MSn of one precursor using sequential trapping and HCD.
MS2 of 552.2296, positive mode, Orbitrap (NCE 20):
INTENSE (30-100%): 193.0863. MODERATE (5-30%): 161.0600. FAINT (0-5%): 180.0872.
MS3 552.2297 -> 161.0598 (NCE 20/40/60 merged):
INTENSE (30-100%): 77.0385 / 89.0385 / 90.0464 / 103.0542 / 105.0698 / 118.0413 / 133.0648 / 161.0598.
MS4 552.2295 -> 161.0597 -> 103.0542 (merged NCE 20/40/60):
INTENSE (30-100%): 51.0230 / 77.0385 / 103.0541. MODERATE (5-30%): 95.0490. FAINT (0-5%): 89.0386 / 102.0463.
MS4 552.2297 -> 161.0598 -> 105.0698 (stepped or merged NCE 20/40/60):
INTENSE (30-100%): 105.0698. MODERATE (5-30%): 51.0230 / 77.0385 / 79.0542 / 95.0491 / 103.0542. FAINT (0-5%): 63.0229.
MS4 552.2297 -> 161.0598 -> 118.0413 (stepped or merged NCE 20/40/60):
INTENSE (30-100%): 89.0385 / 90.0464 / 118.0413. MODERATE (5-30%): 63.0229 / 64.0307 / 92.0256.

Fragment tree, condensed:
C23H38NO14+ -(C13H29NO12)-> C10H9O2+ -(C2H2O2)-> C8H7+
C23H38NO14+ -(C13H29NO12)-> C10H9O2+ -(C2O2)-> C8H9+
C23H38NO14+ -(C13H29NO12)-> C10H9O2+ -(C2H3O)-> C8H6O+
1. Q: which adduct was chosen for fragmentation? [M+NH4]+
2. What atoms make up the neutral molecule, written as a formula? C23H34O14
3. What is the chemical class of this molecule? Organic oxygen compounds > Organooxygen compounds > Carbohydrates and carbohydrate conjugates
4. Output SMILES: COc1cc(C=CCOC2OC(CO)C(O)C(O)C2O)cc(OC)c1OC1OC(CO)C(O)C(O)C1O
5. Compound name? Isosyringinoside
